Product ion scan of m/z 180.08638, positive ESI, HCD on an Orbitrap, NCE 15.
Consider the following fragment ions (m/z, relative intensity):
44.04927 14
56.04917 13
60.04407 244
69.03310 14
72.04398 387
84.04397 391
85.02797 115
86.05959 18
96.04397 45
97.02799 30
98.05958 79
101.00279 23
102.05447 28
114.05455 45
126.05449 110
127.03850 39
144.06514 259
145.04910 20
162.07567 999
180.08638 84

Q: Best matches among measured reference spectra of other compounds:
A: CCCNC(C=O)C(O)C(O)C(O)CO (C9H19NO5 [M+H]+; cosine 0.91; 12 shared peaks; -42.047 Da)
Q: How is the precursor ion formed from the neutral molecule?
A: [M+H]+
Q: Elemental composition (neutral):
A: C6H13NO5
Q: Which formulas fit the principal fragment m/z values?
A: 162.07567 C6H12NO4+, 144.06514 C6H10NO3+, 84.04397 C4H6NO+, 72.04398 C3H6NO+, 60.04407 C2H6NO+
Q: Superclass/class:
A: Organooxygen compounds
Q: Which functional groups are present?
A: aldehyde, alcohol, primary amine
Q: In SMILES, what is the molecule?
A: NC(C(O)C=O)C(O)C(O)CO
Q: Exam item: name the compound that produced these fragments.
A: Kanosamine
